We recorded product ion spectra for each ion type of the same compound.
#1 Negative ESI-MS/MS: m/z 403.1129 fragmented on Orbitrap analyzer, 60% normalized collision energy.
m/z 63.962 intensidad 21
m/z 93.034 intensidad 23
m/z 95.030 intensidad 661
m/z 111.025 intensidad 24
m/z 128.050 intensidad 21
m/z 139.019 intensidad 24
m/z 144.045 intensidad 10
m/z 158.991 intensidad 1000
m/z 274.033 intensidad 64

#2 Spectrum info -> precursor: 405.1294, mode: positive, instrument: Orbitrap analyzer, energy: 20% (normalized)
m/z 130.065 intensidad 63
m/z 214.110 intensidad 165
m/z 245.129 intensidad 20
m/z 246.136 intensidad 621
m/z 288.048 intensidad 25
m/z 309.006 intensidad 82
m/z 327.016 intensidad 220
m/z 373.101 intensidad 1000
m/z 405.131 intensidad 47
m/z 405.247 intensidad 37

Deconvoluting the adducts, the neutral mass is 404.1202 from 403.1129 as [M-H]-, 404.1221 from 405.1294 as [M+H]+.
Chemical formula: C20H21FN2O4S. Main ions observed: from the [M+H]+ precursor, 246.136 C14H18N2O2+; 130.065 C9H8N+. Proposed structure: COCCCNC(=O)Cn1cc(S(=O)(=O)c2ccc(F)cc2)c2ccccc21.
